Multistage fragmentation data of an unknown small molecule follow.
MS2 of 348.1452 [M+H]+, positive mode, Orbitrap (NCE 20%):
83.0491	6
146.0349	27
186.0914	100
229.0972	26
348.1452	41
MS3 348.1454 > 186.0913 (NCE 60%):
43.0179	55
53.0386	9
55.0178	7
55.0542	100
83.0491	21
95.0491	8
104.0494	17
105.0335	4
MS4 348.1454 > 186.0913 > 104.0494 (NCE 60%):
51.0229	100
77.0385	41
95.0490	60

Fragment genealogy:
C19H18N5O2+ -(C7H6N4O)-> C12H12NO+
What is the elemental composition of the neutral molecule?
C19H17N5O2
Proposed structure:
Cc1oc(-c2ccccc2)nc1CCNC(=O)c1cnn2ccncc12
